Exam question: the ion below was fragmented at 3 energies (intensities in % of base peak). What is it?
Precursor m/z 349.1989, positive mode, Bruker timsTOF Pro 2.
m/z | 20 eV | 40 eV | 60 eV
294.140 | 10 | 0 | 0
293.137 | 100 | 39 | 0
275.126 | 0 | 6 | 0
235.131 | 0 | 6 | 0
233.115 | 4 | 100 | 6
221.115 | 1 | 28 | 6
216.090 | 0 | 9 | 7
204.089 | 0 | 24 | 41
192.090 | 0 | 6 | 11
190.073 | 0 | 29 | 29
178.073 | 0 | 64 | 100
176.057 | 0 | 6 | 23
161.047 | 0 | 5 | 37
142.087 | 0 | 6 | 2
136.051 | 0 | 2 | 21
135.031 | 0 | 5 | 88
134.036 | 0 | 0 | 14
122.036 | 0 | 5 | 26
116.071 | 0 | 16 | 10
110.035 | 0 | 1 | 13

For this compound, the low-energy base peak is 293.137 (C12H17N6O3+) and the high-energy base peak is 178.073 (C7H8N5O+).
Adduct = [M+H]+
Formula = C16H24N6O3
Name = 1-tert-butyl-6-[4-(2-methoxyacetyl)piperazin-1-yl]-1H,4H,5H-pyrazolo[3,4-d]pyrimidin-4-one
Smiles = n1cc2c(=O)[nH]c(N3CCN(C(=O)COC)CC3)nc2n1C(C)(C)C
